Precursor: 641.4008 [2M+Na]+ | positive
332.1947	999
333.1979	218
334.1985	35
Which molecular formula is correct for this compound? C16H27N3O3. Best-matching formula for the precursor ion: C32H54N6NaO6+. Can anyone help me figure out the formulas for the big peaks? 332.1947 C16H27N3NaO3+. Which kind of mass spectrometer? Bruker timsTOF Pro 2. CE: 20/40/60 eV combined. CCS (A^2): 265.9.
